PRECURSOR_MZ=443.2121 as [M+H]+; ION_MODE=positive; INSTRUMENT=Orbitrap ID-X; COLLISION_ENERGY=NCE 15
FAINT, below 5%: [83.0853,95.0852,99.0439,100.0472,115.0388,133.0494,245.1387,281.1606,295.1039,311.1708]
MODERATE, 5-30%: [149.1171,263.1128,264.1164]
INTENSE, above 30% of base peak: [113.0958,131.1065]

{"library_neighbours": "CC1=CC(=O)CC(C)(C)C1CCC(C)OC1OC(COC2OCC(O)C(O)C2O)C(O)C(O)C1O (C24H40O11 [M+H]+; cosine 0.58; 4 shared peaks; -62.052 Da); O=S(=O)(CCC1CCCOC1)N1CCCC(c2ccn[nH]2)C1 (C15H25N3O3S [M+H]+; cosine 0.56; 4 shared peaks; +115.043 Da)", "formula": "C18H34O12", "fragments": "263.1128 C11H19O7+, 149.1171 C7H17O3+, 131.1065 C7H15O2+, 113.0958 C7H13O+, 99.0439 C5H7O2+", "class": "Fatty acyl glycosides", "smiles": "C(OC1OCC(O)(CO)C1O)C1OC(OCCC(O)(CO)C(C)C)C(O)C(O)C1O"}
